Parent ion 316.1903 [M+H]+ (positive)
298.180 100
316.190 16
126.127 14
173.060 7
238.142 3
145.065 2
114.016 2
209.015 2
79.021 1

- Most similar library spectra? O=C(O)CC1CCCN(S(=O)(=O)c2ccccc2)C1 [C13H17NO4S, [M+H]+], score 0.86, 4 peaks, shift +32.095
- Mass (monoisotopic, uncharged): 315.1834
- Anyone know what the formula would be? C19H25NO3
- Observed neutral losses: H2O (water) to 298.180
- What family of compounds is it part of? Phenylpropanoids and polyketides / Phenylpropanoic acids
- 2D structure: c1ccc(CC(CC(=O)N2CC3CCCCC3C2)C(=O)O)cc1
- Which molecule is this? Mitiglinide
- Instrument: Orbitrap ID-X
- CE: NCE 20
